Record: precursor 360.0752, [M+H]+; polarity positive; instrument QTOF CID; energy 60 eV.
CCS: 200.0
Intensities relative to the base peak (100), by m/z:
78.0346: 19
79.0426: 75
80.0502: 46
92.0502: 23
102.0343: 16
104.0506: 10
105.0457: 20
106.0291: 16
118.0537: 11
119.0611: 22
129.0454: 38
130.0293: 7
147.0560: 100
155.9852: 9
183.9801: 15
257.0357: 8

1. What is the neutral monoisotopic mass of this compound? 359.0673
2. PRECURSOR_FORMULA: C17H15ClN3O4+
3. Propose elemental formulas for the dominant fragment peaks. 147.0560 C8H7N2O+; 129.0454 C8H5N2+; 119.0611 C7H7N2+; 104.0506 C7H6N+; 102.0343 C7H4N+; 80.0502 C5H6N+; 79.0426 C5H5N+; 78.0346 C5H4N+
4. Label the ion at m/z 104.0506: C7H6N+
5. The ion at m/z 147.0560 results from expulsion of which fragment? C9H8ClNO3
6. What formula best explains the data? C17H14ClN3O4
7. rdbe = 12
8. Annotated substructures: amide; methoxy; benzene ring; pyridine; aryl chloride
9. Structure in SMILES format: COc1cc(NC(=O)c2cc(-c3cccnc3)on2)c(OC)cc1Cl
10. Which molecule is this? N-(4-chloro-2,5-dimethoxyphenyl)-5-(pyridin-3-yl)-1,2-oxazole-3-carboxamide
